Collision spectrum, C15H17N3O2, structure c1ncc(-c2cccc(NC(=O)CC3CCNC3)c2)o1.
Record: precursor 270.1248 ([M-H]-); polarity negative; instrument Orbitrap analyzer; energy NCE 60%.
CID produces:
s (above 30% of base peak): 159.0556 [C9H7N2O-]
m (5-30%): 158.0477 [C9H6N2O-]; 117.0451; 65.9979 [C3NO-]
w (below 5%): 131.0605 [C8H7N2-]; 92.0499 [C6H6N-]; 130.0530 [C8H6N2-]; 41.9980 [CNO-]; 157.0398 [C9H5N2O-]; 132.0448 [C8H6NO-]; 270.1245 [C15H16N3O2-]
